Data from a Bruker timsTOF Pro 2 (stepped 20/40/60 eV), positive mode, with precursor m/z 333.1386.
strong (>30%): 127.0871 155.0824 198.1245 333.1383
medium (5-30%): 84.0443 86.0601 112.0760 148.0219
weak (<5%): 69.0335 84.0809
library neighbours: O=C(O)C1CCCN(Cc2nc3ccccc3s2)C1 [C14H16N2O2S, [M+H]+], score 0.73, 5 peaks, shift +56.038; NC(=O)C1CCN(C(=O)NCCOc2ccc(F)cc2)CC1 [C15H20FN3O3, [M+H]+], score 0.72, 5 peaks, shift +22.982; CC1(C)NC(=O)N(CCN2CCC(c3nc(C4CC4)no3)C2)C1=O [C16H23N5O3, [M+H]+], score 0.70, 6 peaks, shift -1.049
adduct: [M+H]+
candidate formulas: C16H20N4O2S (+1.9 ppm), C13H18F6N2O (-3.0 ppm), C15H24O6S (+5.9 ppm), C18H21ClN2O2 (+6.5 ppm), C13H24N4O2S2 (-8.3 ppm); 65 CHNOPSFCl formulas within 10 ppm
formula: C16H20N4O2S
groups: imide; tertiary amine; urea; benzene ring; thiazole
name: 3-(2-{[(1,3-benzothiazol-2-yl)methyl](methyl)amino}ethyl)-5,5-dimethylimidazolidine-2,4-dione
smiles: CN(CCN1C(=O)NC(C)(C)C1=O)Cc1nc2ccccc2s1
